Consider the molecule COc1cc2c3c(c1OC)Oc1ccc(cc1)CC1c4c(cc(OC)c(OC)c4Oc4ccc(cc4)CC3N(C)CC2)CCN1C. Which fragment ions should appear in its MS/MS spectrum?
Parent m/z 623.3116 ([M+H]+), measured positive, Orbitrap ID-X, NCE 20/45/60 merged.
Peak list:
Mz = { 146.0962,159.1041,174.0912,176.1069,190.0860,191.0937,204.1018,268.1097,269.1175,280.1094,281.1174,293.1175,298.1442,311.1520,312.1596,357.1487,381.1815,400.1911,592.2685,623.3116 };
rel = { 6,16,24,7,27,7,21,9,7,8,12,7,8,25,15,7,18,17,8,100 };
ion = ["","","","","","","","","","","","","","","","","","","C37H38NO6+","C38H43N2O6+"]
